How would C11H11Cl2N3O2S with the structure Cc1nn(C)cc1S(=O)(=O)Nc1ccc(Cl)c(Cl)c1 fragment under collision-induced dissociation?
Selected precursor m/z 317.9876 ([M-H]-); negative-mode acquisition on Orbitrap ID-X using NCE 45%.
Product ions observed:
(95.0609) 40 C5H7N2-; (158.9642) 56 C6H3Cl2N-; (159.9721) 14 C6H4Cl2N-; (208.9673) 11; (317.9868) 100 C11H10Cl2N3O2S-
